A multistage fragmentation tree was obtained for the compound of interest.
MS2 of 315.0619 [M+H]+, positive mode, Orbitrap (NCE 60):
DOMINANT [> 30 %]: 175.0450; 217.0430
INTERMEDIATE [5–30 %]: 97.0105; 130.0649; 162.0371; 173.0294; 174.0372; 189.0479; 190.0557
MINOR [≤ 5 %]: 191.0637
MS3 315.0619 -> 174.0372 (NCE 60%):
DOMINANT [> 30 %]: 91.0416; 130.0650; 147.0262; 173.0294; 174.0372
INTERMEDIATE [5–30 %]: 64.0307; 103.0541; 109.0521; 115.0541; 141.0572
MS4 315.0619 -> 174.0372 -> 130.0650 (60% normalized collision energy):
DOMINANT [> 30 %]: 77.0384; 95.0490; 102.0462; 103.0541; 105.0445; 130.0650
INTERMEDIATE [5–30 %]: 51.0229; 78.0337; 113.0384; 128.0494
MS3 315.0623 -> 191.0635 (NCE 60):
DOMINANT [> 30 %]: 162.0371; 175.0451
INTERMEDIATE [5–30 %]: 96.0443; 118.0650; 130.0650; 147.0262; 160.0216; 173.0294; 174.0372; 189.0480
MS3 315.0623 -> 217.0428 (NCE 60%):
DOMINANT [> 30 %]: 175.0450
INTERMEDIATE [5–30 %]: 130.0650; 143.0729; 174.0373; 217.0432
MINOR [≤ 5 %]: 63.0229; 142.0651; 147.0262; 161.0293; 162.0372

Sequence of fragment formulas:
C16H15N2OS2+ -(C6H7NOS)-> C10H8NS+ -(CS)-> C9H8N+
C16H15N2OS2+ -(C6H4OS)-> C10H11N2S+
C16H15N2OS2+ -(C5H6S)-> C11H9N2OS+
{"formula": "C16H14N2OS2", "smiles": "O=C(Cc1ccsc1)NCc1ccnc(-c2cccs2)c1"}
